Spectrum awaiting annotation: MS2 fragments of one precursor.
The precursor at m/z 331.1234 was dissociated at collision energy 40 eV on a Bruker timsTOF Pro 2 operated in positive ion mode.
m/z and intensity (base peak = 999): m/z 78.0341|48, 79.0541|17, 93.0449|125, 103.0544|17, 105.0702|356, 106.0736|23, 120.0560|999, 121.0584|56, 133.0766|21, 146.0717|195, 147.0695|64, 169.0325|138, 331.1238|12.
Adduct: [M+H]+
Precursor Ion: C16H19N4O2S+
Fragments: 146.0717 C8H8N3+, 120.0560 C6H6N3+, 105.0702 C8H9+
Formula: C16H18N4O2S
Rdbe: 10
Smiles: Cc1ccc(S(=O)(=O)NC(C)c2nnc3ccccn23)cc1C
Name: 3,4-dimethyl-N-(1-{[1,2,4]triazolo[4,3-a]pyridin-3-yl}ethyl)benzene-1-sulfonamide
